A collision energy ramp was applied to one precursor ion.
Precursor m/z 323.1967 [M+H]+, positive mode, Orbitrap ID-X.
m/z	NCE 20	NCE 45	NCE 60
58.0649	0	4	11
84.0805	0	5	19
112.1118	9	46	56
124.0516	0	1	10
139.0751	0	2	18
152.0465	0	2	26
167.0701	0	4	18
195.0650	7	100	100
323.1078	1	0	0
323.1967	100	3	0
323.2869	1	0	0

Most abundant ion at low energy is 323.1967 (C17H27N2O4+); at high energy it is 195.0650 (C10H11O4+).
Fragments: 195.0650 C10H11O4+, 167.0701 C9H11O3+, 152.0465 C8H8O3+, 139.0751 C8H11O2+, 124.0516 C7H8O2+, 112.1118 C7H14N+, 84.0805 C5H10N+, 58.0649 C3H8N+
Formula: C17H26N2O4
Smiles: CCN1CCCC1CNC(=O)c1cc(OC)c(OC)c(OC)c1
